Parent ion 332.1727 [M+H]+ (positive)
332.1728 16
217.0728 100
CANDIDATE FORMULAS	C15H29Cl2F2N (+2.8 ppm), C16H21N5O3 (+3.0 ppm), C10H23F2N5O5 (-3.9 ppm), C12H25F3N3O2P (+5.4 ppm), C21H21N3O (-9.2 ppm); 34 CHNOPSFCl formulas within 10 ppm
FORMULA	C16H21N5O3
FRAGMENTS	217.0728 C10H9N4O2+
RDBE	9
NAME	6-[4-(2,6-dimethylmorpholine-4-carbonyl)-5-ethyl-1H-pyrazol-1-yl]-2,3-dihydropyridazin-3-one
SMILES	CCc1c(C(=O)N2CC(C)OC(C)C2)cnn1-c1ccc(=O)[nH]n1
INSTRUMENT	Bruker timsTOF Pro 2
COLLISION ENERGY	20 eV
CCS	182.6
